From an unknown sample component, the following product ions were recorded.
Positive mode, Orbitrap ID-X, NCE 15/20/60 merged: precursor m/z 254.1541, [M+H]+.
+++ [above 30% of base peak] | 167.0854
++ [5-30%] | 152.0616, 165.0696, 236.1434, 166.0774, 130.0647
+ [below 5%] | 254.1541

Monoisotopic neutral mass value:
253.1467
What's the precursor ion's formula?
C17H20NO+
Which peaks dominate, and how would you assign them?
236.1434 C17H18N+, 167.0854 C13H11+, 166.0774 C13H10+, 165.0696 C13H9+, 130.0647 C9H8N+
m/z 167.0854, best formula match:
C13H11+
Which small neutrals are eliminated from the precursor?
H2O (water) to 236.1434
Neutral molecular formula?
C17H19NO
RDB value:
9
What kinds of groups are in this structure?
alcohol, tertiary amine, benzene ring
2D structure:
CC1C(O)CN1C(c1ccccc1)c1ccccc1
